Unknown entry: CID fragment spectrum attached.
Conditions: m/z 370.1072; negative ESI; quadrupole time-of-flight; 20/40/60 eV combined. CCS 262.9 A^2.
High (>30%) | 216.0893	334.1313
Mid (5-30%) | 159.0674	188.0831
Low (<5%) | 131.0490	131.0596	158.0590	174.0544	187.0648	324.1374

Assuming [M+Cl]-, subtracting the adduct gives 370.1072 - 34.9694 = 335.1378 Da for the neutral.
45 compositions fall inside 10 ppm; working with C18H17N5O2 (-1.3 ppm; RDBE 13).
Annotated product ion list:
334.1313 C18H16N5O2-, loss of hydrogen chloride (ClH)
216.0893 C10H10N5O-, loss of C8H7ClO
159.0674 C8H7N4-, loss of C10H10ClNO2
131.0596 C8H7N2-, loss of C10H10ClN3O2
131.0490 C9H7O-, loss of C9H10ClN5O
Matched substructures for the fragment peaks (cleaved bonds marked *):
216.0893 *NCC(=O)Nc1ccc(-c2nnc[nH]2)cc1
159.0674 *Nc1ccc(-c2nnc[nH]2)cc1
We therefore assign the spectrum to n1nc[nH]c1-c1ccc(NC(=O)CNC(=O)Cc2ccccc2)cc1, a compound of formula C18H17N5O2.
